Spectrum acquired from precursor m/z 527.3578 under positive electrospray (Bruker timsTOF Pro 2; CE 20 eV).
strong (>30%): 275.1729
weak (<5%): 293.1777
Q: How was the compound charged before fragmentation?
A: [2M+Na]+
Q: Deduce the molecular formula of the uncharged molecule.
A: C14H24N2O2
